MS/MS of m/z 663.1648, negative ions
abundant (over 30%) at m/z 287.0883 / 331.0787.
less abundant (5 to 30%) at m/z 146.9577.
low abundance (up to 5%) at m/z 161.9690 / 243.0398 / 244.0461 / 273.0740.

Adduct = [2M-H]-
Formula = C13H20N2O4S2
Fragments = 331.0787 C13H19N2O4S2-, 161.9690 C4H4NO2S2-, 146.9577 C4H3O2S2-
Smiles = CN(CC(=O)O)C1CCCN(S(=O)(=O)c2cccs2)CC1
Instrument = Bruker timsTOF Pro 2
Collision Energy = 20/40/60 eV combined
Ccs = 249.9
